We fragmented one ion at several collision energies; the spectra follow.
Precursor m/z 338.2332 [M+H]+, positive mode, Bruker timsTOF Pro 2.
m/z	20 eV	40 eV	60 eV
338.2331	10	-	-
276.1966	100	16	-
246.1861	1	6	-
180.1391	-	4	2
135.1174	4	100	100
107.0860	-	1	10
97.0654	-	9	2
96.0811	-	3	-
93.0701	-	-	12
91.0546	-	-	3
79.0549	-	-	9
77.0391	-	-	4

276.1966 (C17H26NO2+) dominates at low energy and 135.1174 (C10H15+) at high energy.
Fragments: 276.1966 C17H26NO2+; 135.1174 C10H15+; 93.0701 C7H9+
Formula: C19H31NO4
Name: N-{[4-(2-hydroxyethoxy)oxan-4-yl]methyl}adamantane-1-carboxamide
Smiles: O=C(NCC1(OCCO)CCOCC1)C12CC3CC(CC(C3)C1)C2
